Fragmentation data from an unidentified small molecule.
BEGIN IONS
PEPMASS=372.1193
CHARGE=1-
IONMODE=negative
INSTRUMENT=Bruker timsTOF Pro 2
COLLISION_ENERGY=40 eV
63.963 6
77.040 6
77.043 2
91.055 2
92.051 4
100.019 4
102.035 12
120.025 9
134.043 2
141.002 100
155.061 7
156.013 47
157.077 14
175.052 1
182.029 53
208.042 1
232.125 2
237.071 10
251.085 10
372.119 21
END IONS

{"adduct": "[M-H]-", "formula": "C19H20FN3O2S", "smiles": "N#Cc1ccc(F)c(CN2CCC(NS(=O)(=O)c3ccccc3)CC2)c1"}
